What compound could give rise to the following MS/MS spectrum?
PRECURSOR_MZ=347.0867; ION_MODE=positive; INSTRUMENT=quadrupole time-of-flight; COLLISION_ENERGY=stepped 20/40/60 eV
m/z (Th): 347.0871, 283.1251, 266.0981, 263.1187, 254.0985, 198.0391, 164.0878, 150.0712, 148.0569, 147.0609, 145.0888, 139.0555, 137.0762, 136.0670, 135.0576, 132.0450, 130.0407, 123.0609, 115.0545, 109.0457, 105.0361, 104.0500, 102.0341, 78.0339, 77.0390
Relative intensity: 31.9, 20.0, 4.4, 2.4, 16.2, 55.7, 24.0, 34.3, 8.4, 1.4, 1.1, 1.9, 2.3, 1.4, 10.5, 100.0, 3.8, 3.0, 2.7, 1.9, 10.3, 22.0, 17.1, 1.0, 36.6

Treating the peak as [M+H]+ leaves a neutral of 347.0867 - 1.0073 = 346.0794 Da.
Taking C17H15FN2O3S from the 112 candidates at 10 ppm (+2.0 ppm error, RDBE 11).
Peak-by-peak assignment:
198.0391 C9H9FNOS+, loss of C8H7NO2
150.0712 C9H9FN+, loss of C8H7NO3S
148.0569 C9H7FN+, loss of C8H9NO3S
104.0500 C7H6N+, loss of C10H10FNO3S
102.0341 C7H4N+, loss of C10H12FNO3S
77.0390 C6H5+, loss of C11H11FN2O3S; phenyl
Hence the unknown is O=S(=O)(Cc1noc2ccccc12)N1CCc2cc(F)ccc2C1, corresponding to C17H15FN2O3S.
